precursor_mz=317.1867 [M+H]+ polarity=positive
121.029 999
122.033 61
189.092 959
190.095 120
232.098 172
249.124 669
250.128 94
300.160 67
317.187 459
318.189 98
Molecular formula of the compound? C18H24N2O3
Any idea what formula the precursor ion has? C18H25N2O3+
Major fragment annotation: 249.124 C13H17N2O3+, 189.092 C12H13O2+, 121.029 C7H5O2+
Key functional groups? amide, benzene ring, pyrrolidine, prenyl
Give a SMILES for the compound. CC(C)=CCOc1cccc(C(=O)N2CC(C)C(C(N)=O)C2)c1
Instrument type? Bruker timsTOF Pro 2
Collision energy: 20 eV
CCS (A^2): 182.2
